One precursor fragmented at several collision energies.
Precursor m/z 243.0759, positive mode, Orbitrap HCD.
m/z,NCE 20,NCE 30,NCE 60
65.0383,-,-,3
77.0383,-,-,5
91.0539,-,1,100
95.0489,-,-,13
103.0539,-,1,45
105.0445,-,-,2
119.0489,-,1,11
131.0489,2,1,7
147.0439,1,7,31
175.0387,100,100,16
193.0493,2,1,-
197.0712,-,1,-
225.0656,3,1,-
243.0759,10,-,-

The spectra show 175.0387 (C10H7O3+) as the strongest signal at low energy, with 91.0539 (C7H7+) taking its place at high energy.
1. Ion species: [M+H]+
2. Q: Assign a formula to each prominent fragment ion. 175.0387 C10H7O3+, 147.0439 C9H7O2+, 119.0489 C8H7O+, 103.0539 C8H7+, 91.0539 C7H7+
3. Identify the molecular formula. C13H10N2O3
4. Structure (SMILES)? O=C(O)c1oc2ccccc2c1Cn1cccn1
